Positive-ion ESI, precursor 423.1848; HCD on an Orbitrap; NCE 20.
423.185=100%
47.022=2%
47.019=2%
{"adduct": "[M+H]+", "formula": "C23H26N4O2S"}
